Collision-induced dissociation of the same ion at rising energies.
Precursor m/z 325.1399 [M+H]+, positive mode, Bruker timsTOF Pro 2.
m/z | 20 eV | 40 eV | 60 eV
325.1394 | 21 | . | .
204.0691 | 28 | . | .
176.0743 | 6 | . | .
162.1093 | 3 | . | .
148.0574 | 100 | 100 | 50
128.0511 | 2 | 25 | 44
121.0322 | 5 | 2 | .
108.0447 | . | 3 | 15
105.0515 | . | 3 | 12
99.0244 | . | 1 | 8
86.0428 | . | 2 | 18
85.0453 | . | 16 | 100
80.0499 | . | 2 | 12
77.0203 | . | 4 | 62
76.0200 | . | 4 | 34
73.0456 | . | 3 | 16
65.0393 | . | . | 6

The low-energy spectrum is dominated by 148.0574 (C6H8F2NO+), the high-energy spectrum by 85.0453 (C5H6F+).
Which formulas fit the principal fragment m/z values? 204.0691 C8H14NO3S+, 148.0574 C6H8F2NO+, 128.0511 C6H7FNO+, 108.0447 C6H6NO+, 105.0515 C5H7F2+, 85.0453 C5H6F+, 80.0499 C5H6N+, 77.0203 C3H3F2+. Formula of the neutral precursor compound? C13H22F2N2O3S. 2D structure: CC(CS(C)(=O)=O)N(C(=O)N1CCC(F)(F)CC1)C1CC1.
